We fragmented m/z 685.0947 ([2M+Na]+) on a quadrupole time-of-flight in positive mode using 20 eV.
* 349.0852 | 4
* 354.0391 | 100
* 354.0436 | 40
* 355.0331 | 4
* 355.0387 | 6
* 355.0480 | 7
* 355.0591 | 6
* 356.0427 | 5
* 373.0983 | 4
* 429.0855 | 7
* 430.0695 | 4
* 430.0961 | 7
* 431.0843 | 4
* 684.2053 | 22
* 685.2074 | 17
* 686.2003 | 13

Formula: C16H13NO5S
Smiles: O=C(O)c1cccc(S(=O)(=O)NCc2cc3ccccc3o2)c1
